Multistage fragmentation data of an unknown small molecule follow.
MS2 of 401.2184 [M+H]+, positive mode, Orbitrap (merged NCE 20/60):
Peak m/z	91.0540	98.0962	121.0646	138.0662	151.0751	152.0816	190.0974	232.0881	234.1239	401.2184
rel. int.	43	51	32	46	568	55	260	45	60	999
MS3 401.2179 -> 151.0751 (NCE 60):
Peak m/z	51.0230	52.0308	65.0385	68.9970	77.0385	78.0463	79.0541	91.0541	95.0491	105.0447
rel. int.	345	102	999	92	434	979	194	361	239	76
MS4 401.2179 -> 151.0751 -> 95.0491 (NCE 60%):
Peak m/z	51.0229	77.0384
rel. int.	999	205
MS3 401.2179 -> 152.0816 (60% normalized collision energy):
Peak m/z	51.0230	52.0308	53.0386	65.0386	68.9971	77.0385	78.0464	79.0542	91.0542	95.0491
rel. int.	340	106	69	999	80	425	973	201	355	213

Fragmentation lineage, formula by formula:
C21H29N4O4+ -(C12H18N4O2)-> C9H11O2+ -(C3H4O)-> C6H7O+
C21H29N4O4+ -(C14H19NO3)-> C7H10N3O+
Q: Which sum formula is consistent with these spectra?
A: C21H28N4O4
Q: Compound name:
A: N-[(3,5-DIMETHOXYPHENYL)METHYL]-2-[1-(2-METHOXYPYRIMIDIN-4-YL)PIPERIDIN-4-YL]ACETAMIDE
Q: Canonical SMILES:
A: COc1cc(CNC(=O)CC2CCN(c3ccnc(OC)n3)CC2)cc(OC)c1
